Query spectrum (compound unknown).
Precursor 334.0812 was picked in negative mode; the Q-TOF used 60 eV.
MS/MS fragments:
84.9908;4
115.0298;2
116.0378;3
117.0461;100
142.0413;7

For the [M-H]- case the neutral comes to 334.0812 + 1.0073 = 335.0885 Da.
Taking C16H12F3N3O2 from the 83 candidates at 10 ppm (+0.9 ppm error, RDBE 11).
Consistent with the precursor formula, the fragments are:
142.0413 C8H4N3-, loss of C8H7F3O2
117.0461 C7H5N2-, loss of C9H6F3NO2
84.9908 CF3O-, loss of C15H11N3O
Structural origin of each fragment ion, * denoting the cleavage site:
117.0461 *c1c[nH]c2ncccc12
84.9908 *OC(F)(F)F
Hence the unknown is O=C(NCc1ccccc1OC(F)(F)F)c1c[nH]c2ncccc12, corresponding to C16H12F3N3O2.
